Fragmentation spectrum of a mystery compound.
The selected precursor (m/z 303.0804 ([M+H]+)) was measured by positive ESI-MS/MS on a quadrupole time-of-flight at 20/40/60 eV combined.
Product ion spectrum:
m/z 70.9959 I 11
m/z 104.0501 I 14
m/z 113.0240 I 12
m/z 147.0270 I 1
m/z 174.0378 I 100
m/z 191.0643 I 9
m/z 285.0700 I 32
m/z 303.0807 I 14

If [M+H]+ is correct, the neutral compound is 303.0804 - 1.0073 = 302.0731 Da.
Accurate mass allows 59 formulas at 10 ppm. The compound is C15H14N2O3S (+2.0 ppm, 10 rings plus double bonds).
The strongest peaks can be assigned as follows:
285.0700 C15H13N2O2S+, loss of water (H2O)
191.0643 C10H11N2S+, loss of C5H4O3
174.0378 C10H8NS+, loss of C5H7NO3
113.0240 C5H5O3+, loss of C10H10N2S
ID: O=C(O)C1CC1C(=O)NCc1csc(-c2ccccc2)n1  FORMULA: C15H14N2O3S
